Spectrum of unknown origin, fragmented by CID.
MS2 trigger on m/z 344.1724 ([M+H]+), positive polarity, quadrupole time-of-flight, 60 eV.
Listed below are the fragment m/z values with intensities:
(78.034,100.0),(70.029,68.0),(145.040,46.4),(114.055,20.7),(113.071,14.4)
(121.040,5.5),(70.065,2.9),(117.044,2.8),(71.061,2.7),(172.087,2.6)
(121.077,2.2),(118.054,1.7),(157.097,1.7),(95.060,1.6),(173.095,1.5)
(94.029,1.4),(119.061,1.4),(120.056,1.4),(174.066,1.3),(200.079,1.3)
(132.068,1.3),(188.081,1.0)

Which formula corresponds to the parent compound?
C17H21N5O3
In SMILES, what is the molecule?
O=C(N1CCOCC1)N1CCN(c2cc(=O)n3ccccc3n2)CC1
Structure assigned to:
2-[4-(morpholine-4-carbonyl)piperazin-1-yl]-4H-pyrido[1,2-a]pyrimidin-4-one
